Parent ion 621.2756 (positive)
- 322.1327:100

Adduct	[2M+Na]+
Formula	C17H18FN3O
Precursor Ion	C34H36F2N6NaO2+
Rdbe	10
Instrument	Bruker timsTOF Pro 2
Collision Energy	20 eV
Ccs	245.2
